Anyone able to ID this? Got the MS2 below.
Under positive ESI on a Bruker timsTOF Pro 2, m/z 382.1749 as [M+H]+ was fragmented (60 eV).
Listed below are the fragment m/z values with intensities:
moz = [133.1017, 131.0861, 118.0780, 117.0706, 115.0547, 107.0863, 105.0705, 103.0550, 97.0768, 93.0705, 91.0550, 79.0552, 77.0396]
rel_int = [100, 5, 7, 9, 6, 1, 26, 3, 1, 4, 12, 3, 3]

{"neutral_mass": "381.1664", "precursor_ion": "C19H23F3N3O2+", "formula": "C19H22F3N3O2", "groups": "amide, benzene ring, trifluoromethyl", "smiles": "Cc1cc(C)c(CC(C(=O)Nc2cc(C(N)=O)n(C)c2)C(F)(F)F)c(C)c1"}
